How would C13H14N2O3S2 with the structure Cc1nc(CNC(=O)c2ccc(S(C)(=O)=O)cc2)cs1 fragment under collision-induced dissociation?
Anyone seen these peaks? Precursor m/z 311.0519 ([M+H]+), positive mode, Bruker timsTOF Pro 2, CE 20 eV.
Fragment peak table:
    112.022 ... 100 <C5H6NS+>
    183.011 ... 9 <C8H7O3S+>
    311.053 ... 43 <C13H15N2O3S2+>
